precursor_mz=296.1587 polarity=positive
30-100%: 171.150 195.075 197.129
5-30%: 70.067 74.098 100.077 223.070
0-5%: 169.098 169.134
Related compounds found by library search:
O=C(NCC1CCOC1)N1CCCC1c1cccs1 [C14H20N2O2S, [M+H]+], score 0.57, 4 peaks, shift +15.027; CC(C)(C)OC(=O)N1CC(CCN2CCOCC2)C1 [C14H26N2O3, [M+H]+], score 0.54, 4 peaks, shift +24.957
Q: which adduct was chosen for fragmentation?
[M+H]+
What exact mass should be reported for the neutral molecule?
295.1508
Possible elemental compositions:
C12H20F3N3O2 (+2.2 ppm), C8H22N7O3P (-2.5 ppm), C9H21N5O6 (+7.6 ppm), C12H26ClN3OS (+9.9 ppm), C11H22FN3O5 (-9.9 ppm); 17 CHNOPSFCl formulas within 10 ppm
Formula:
C12H20F3N3O2
Suggested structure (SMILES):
CCN(CC)C(=O)C1CCCN1C(=O)NCC(F)(F)F
MS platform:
Bruker timsTOF Pro 2
Which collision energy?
20 eV
CCS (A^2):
163.3
